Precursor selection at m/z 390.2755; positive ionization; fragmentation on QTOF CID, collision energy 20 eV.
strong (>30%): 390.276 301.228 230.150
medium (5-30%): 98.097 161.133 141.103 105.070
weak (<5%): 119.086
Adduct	[M+H]+
Neutral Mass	389.2678
Precursor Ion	C22H36N3O3+
Formula	C22H35N3O3
Rdbe	7
Smiles	Cc1ccccc1C(NC(=O)N1CCCC(N(C)CC(=O)O)CC1)C(C)(C)C
Name	2-[(1-{[2,2-dimethyl-1-(2-methylphenyl)propyl]carbamoyl}azepan-4-yl)(methyl)amino]acetic acid
